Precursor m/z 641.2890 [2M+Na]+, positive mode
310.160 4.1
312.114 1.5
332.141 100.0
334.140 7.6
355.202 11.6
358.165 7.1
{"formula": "C15H23N3O2S", "instrument": "Bruker timsTOF Pro 2", "collision_energy": "20 eV", "ccs": "257.0"}
